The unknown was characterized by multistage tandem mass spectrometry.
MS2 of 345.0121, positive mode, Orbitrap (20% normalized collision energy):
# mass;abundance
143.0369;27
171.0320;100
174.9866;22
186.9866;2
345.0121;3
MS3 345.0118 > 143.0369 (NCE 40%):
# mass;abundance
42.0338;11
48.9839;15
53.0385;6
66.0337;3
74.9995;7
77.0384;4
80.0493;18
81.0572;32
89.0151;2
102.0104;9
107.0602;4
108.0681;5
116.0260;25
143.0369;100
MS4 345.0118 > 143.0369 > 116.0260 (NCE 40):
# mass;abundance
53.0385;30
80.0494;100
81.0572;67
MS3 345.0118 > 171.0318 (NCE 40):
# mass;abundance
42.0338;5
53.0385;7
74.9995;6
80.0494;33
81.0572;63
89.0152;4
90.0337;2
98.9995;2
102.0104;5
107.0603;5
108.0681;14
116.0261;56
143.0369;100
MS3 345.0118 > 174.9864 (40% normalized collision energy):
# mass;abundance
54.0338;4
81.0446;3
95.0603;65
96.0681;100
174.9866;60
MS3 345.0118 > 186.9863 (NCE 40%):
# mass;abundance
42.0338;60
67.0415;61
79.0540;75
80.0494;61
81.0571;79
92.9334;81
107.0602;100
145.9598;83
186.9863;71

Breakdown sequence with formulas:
C12H15BrClN4O+ -(C6H7BrN2O)-> C6H8ClN2+ -(CHN)-> C5H7ClN+
C12H15BrClN4O+ -(C5H7BrN2)-> C7H8ClN2O+
C12H15BrClN4O+ -(C7H7ClN2O)-> C5H8BrN2+
C12H15BrClN4O+ -(C6H7ClN2O)-> C6H8BrN2+
Adduct: [M+H]+
Formula: C12H14BrClN4O
Smiles: Cc1nn(CC(=O)n2nc(C)c(Br)c2C)c(C)c1Cl
